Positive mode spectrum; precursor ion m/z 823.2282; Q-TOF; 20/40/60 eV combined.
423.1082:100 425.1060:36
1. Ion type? [2M+Na]+
2. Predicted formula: C21H21ClN2O4
